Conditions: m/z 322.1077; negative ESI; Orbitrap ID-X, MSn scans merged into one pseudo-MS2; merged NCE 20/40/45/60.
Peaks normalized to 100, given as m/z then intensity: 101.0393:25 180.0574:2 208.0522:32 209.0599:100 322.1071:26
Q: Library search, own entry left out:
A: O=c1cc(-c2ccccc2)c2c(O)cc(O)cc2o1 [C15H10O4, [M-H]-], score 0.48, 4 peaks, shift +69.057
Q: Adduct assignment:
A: [M-H]-
Q: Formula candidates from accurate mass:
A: C13H18N5O3P (+0.8 ppm), C9H15F2N7O4 (-1.2 ppm), C14H17F4NO3 (+1.6 ppm), C19H17NO4 (-2.4 ppm); 28 CHNOPSFCl formulas within 5 ppm
Q: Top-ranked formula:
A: C19H17NO4
Q: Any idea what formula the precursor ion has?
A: C19H16NO4-
Q: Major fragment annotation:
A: 209.0599 C14H9O2-; 208.0522 C14H8O2-
Q: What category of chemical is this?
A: Phenylpropanoids and polyketides > 2-arylbenzofuran flavonoids
Q: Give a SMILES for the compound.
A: O=C(c1c(-c2ccccc2)oc2ccc(O)cc12)N1CCOCC1
